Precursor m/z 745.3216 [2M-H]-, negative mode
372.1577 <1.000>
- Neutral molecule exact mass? 373.1638
- Elemental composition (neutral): C19H23N3O5
- Formula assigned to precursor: C38H45N6O10-
- Which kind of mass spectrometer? Bruker timsTOF Pro 2
- Collision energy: 20 eV
- Collision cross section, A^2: 269.7
